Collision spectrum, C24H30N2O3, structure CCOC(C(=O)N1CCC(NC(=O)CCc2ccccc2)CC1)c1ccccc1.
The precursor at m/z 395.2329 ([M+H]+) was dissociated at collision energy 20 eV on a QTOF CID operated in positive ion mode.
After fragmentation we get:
Ion m/z	395.232	349.192	321.197	200.108	82.065
Abundance	10	54	100	12	7
assignment	C24H31N2O3+	C22H25N2O2+	C21H25N2O+	C13H14NO+	C5H8N+
Collision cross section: 194.6
